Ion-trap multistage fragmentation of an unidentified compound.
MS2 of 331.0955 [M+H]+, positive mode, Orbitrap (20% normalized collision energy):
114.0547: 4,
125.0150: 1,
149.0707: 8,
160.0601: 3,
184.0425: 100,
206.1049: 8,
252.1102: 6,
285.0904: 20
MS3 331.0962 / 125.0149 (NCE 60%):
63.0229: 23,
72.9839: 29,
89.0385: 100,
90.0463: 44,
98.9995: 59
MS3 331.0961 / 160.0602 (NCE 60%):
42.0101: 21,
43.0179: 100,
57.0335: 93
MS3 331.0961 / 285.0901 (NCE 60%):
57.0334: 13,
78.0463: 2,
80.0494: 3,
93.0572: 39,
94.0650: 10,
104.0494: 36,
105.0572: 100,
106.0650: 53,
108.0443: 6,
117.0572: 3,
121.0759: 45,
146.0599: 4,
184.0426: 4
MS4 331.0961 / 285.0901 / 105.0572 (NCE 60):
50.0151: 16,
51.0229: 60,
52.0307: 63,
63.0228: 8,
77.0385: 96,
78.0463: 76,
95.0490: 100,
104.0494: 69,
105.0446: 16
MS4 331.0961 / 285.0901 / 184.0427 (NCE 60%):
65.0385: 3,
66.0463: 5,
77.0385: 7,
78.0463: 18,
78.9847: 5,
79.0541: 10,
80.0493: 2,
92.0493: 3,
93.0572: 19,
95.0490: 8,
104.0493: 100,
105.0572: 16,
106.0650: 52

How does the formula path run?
C13H19N2O6S+, minus C7H9NO2S gives C6H10NO4+
C13H19N2O6S+, minus CH2O2 gives C12H17N2O4S+, minus C5H10NO4S gives C7H7N+
C13H19N2O6S+, minus CH2O2 gives C12H17N2O4S+, minus C4H7NO2 gives C8H10NO2S+
Which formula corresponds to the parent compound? C13H18N2O6S. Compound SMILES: COC(C)(C(=O)O)C(=O)NCc1ccccc1NS(C)(=O)=O.
